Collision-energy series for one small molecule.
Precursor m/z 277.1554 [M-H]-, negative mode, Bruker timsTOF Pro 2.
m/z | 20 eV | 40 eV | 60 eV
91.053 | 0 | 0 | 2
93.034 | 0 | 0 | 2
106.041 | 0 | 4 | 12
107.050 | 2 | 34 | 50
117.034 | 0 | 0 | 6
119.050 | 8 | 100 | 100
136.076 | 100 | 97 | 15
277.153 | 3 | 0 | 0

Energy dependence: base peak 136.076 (C8H10NO-) at low CE -> 119.050 (C8H7O-) at high CE.
{"fragments": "136.076 C8H10NO-, 119.050 C8H7O-, 107.050 C7H7O-, 106.041 C7H6O-", "formula": "C15H22N2O3", "smiles": "O=C(NCCc1ccccc1O)NC1CCCOCC1"}
